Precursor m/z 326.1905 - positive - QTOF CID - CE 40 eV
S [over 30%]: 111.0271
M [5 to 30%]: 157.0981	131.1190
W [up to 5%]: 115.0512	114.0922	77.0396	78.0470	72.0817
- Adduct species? [M+H]+
- Proposed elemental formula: C16H27N3O2S
- Known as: 3-({[(5-methylthiophen-2-yl)methyl](propan-2-yl)carbamoyl}amino)-N-(propan-2-yl)propanamide
- Which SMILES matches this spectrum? C(=O)(NCCC(=O)NC(C)C)N(Cc1ccc(C)s1)C(C)C
